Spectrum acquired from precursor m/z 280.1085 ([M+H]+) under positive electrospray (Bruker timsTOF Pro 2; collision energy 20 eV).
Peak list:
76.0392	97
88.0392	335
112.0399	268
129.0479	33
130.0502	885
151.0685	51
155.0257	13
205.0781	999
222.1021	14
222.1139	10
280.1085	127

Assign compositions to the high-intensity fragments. 205.0781 C11H10FN2O+; 151.0685 C8H8FN2+; 88.0392 C3H6NO2+; 76.0392 C2H6NO2+
How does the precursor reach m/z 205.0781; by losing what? C2H5NO2
What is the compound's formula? C13H14FN3O3
Double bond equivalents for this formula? 8
Structure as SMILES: o1nc(-c2ccc(C)c(F)c2)nc1CCNC(=O)CO
So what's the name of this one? N-{2-[3-(3-fluoro-4-methylphenyl)-1,2,4-oxadiazol-5-yl]ethyl}-2-hydroxyacetamide
